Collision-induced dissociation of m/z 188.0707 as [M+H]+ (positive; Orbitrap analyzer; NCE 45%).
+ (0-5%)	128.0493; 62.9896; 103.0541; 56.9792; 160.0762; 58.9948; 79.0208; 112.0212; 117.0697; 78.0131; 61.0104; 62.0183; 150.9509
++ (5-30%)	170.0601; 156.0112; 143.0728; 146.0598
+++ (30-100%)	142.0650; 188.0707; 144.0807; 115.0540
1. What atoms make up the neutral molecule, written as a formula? C11H9NO2
2. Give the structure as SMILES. Cc1nc2ccccc2cc1C(=O)O
